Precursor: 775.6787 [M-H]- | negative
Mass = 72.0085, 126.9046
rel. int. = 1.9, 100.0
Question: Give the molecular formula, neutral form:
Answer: C15H11I4NO4
Question: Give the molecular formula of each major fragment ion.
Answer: 126.9046 I-
Question: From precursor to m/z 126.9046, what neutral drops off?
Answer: C15H10I3NO4
Question: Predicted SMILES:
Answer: NC(Cc1cc(I)c(Oc2cc(I)c(O)c(I)c2)c(I)c1)C(=O)O
Question: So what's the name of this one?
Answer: L-thyroxine
Question: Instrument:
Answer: Orbitrap ID-X, MSn scans merged into one pseudo-MS2
Question: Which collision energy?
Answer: NCE 20/30/40/60 merged
